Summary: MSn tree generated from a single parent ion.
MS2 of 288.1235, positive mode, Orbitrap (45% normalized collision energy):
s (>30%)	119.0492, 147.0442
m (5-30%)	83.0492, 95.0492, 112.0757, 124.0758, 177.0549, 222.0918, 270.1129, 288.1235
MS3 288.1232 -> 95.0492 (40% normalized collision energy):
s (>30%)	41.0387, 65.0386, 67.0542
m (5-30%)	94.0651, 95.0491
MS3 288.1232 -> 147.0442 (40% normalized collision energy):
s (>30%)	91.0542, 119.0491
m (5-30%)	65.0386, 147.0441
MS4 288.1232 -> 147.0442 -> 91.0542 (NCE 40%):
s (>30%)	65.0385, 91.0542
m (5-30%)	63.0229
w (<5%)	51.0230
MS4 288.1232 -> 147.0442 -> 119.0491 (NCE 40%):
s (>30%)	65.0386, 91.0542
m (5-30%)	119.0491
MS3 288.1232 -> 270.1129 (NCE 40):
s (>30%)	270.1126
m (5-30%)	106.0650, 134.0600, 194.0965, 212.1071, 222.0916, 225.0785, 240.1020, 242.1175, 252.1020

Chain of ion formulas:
C16H18NO4+ -(C10H11NO3)-> C6H7O+
C16H18NO4+ -(C7H11NO2)-> C9H7O2+ -(C2O2)-> C7H7+
C16H18NO4+ -(C7H11NO2)-> C9H7O2+ -(CO)-> C8H7O+
C16H18NO4+ -(H2O)-> C16H16NO3+
Q: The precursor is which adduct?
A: [M+H]+
Q: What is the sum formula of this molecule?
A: C16H17NO4
Q: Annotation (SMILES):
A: OC1C=C2CCN3Cc4cc5c(cc4C(C1O)C23)OCO5
Q: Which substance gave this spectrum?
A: lycorine
Q: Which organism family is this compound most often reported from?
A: Amaryllidaceae
